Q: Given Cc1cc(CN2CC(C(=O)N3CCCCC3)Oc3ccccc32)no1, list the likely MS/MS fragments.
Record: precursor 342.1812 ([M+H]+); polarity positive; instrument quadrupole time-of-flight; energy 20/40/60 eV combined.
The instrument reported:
big peaks (above 30% of base peak): 120.0448 [C7H6NO+] 148.0762 [C9H10NO+] 259.1448 [C15H19N2O2+] 342.1817 [C19H24N3O3+] | mid-size peaks (5-30%): 84.0807 [C5H10N+] 86.0965 [C5H12N+] 98.0967 [C6H12N+] 104.0500 [C7H6N+] 110.0605 [C6H8NO+] 112.0762 [C6H10NO+] 133.0527 [C8H7NO+] 138.0919 [C8H12NO+] 140.1075 [C8H14NO+] 146.0606 [C9H8NO+] 160.0647 [C9H8N2O+] 161.0612 [C10H9O2+] 162.0565 [C9H8NO2+] 174.0557 [C10H8NO2+] 203.0823 [C11H11N2O2+] 229.0976 [C13H13N2O2+]
